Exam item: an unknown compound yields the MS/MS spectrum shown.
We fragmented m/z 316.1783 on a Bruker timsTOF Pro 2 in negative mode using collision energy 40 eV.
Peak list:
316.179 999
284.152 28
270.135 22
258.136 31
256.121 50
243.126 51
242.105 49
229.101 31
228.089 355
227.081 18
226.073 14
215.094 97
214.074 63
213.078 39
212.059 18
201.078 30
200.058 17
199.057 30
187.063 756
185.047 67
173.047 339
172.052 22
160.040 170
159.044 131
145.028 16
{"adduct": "[M-H]-", "formula": "C16H23N5O2", "smiles": "CCC1CN(c2nccc3c(=O)[nH]cnc23)CCN1CCOC"}
